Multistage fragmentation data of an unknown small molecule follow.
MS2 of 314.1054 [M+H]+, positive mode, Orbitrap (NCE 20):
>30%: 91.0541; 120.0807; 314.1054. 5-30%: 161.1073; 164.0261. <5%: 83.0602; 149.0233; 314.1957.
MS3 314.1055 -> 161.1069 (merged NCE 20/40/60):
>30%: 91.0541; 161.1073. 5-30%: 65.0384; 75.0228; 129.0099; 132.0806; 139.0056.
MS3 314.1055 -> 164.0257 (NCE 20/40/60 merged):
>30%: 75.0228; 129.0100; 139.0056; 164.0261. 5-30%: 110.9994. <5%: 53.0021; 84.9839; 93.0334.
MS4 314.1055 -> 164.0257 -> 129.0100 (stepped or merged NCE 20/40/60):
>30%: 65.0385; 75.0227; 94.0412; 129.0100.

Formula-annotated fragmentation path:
C17H17ClN3O+ -(C7H4ClNO)-> C10H13N2+
Determine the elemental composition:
C17H16ClN3O
Resolved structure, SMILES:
N#CCCN(Cc1ccccc1)C(=O)Nc1ccc(Cl)cc1
Which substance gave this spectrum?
1-benzyl-3-(4-chlorophenyl)-1-(2-cyanoethyl)urea
